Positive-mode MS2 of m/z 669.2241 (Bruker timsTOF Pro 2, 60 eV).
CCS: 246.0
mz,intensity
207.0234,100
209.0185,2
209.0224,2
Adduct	[2M+H]+
Formula	C15H18N4O3S
